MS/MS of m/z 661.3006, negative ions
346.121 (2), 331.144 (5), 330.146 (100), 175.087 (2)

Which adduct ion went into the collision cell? [2M-H]-
Deduce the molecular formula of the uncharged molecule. C17H21N3O4
Q: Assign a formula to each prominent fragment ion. 330.146 C17H20N3O4-
Assigned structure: C(C(=O)N1CCCC1C(=O)O)N1CCC(c2ccccc2)NC1=O
Name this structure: 1-[2-(2-oxo-4-phenyl-1,3-diazinan-1-yl)acetyl]pyrrolidine-2-carboxylic acid
Instrument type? Bruker timsTOF Pro 2
Collision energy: 20 eV
Collision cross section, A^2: 242.9
